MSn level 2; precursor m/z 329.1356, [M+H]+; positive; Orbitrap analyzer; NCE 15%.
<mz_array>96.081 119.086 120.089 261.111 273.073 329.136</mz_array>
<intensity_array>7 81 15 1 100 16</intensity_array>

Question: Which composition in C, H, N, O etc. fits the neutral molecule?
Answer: C15H16N6O3
Question: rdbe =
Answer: 11
Question: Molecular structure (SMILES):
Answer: CC(C)(C)OC(=O)c1ccc(-n2[nH]cc(-n3ccnn3)c2=O)nc1
Question: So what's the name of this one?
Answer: IOX4
